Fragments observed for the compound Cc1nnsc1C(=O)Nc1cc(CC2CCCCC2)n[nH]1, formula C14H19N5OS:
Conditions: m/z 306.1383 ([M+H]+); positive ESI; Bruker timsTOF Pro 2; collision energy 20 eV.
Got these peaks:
278.1327 100
206.1292 23 C11H16N3O+
244.1449 5
250.1375 5
182.0385 5
220.1450 5
216.1499 4
306.1388 3 C14H20N5OS+
CCS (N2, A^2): 182.2
